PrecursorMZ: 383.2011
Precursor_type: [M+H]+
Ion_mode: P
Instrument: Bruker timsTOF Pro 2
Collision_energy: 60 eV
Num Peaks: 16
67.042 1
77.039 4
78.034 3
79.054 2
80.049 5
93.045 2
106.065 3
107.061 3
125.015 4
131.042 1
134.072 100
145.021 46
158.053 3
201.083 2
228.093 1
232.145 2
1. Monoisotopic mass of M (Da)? 382.1929
2. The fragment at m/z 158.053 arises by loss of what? C11H19N3O2
3. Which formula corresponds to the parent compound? C17H24F2N6O2
4. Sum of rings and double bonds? 8
5. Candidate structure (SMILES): COCc1nc2n(n1)CC(NC(=O)c1cnn(CC(C)C)c1C(F)F)CC2
